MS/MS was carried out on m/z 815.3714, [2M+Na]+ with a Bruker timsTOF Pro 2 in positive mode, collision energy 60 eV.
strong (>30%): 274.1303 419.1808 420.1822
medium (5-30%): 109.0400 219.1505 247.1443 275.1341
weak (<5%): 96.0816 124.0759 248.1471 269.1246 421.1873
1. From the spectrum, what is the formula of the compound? C20H24N6O3
2. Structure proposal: Cn1cc(-c2nc(C3CCCCCN3C(=O)c3noc4c3CCCC4)no2)cn1
3. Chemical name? 3-{2-[5-(1-methyl-1H-pyrazol-4-yl)-1,2,4-oxadiazol-3-yl]azepane-1-carbonyl}-4,5,6,7-tetrahydro-1,2-benzoxazole
